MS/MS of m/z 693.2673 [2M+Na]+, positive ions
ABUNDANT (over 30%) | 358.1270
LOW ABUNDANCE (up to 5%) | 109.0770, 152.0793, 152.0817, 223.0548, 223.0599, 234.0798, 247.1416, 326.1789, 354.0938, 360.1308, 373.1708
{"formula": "C18H17N5O2", "fragments": "358.1270 C18H17N5NaO2+", "rdbe": "13", "smiles": "Cc1ccccc1-n1ncc2c(=O)n(Cc3nc(C)c(C)o3)cnc21", "instrument": "Bruker timsTOF Pro 2", "collision_energy": "60 eV", "ccs": "259.0"}
